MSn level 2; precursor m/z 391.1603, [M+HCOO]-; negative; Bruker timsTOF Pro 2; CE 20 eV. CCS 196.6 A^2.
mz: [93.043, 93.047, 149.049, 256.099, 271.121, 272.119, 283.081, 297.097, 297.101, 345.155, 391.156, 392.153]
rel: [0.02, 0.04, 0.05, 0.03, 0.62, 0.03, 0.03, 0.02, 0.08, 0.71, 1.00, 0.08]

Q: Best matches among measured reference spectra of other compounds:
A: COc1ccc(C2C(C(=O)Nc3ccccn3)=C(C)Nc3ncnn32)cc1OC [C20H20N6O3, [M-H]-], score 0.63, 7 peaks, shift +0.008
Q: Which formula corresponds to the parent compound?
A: C15H21F3N4O2
Q: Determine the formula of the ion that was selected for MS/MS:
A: C16H22F3N4O4-
Q: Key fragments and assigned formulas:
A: 345.155 C15H20F3N4O2-
Q: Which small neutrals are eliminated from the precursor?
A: CH2O2 (formic acid from the adduct) to 345.155
Q: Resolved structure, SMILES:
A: O=C(NCc1ccc(OCC(F)(F)F)nc1)NCC1CCNCC1
